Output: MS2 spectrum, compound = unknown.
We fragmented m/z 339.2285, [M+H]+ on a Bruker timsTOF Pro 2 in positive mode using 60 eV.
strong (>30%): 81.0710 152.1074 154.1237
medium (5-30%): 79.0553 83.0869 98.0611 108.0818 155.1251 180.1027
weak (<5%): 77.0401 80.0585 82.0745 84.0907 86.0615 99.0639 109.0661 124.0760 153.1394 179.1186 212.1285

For [M+H]+ the neutral molecule weighs 339.2285 - 1.0073 = 338.2212.
Taking C18H30N2O4 from the 24 candidates at 10 ppm (+2.0 ppm error, RDBE 5).
Here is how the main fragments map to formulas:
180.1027 C10H14NO2+, loss of C8H17NO2
154.1237 C9H16NO+, loss of C9H15NO3
152.1074 C9H14NO+, loss of C9H17NO3
108.0818 C7H10N+, loss of C11H21NO4
98.0611 C5H8NO+, loss of C13H23NO3
83.0869 C6H11+, loss of C12H20N2O4
81.0710 C6H9+, loss of C12H22N2O4
79.0553 C6H7+, loss of C12H24N2O4
77.0401 C6H5+, loss of C12H26N2O4
Fragment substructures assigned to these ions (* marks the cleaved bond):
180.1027 *CCNC(=O)C1CCC(C(*)=O)CC1
154.1237 *CCNC(=O)CC1CCCC1
152.1074 *CCNC(=O)CC1CCCC1
83.0869 *CC1CCCC1
Output: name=methyl 4-{[2-(2-cyclopentylacetamido)ethyl]carbamoyl}cyclohexane-1-carboxylate; formula=C18H30N2O4; smiles=COC(=O)C1CCC(C(=O)NCCNC(=O)CC2CCCC2)CC1
